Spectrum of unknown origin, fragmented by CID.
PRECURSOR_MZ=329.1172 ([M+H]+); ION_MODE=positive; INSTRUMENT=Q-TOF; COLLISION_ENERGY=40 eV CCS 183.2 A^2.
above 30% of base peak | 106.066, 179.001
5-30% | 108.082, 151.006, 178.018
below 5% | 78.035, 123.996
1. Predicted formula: C17H17ClN4O
2. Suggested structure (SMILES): CCN(C(=O)c1cc2cc(Cl)ccn2n1)C(C)c1cccnc1
3. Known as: 5-chloro-N-ethyl-N-[1-(pyridin-3-yl)ethyl]pyrazolo[1,5-a]pyridine-2-carboxamide
